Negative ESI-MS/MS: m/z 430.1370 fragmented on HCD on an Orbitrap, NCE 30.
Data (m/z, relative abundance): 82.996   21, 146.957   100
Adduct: [M-H]-
Neutral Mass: 431.1450
Formula: C20H25N5O2S2
Class: Organoheterocyclic compounds / Pyridines and derivatives
Groups: sulfonamide, pyridine, piperidine, thiophene
Name: (Chimeric precursor selection)
Smiles: O=S(=O)(c1cccs1)N1CCCC2(C1)Nc1cccnc1N=C2NC1CCCC1
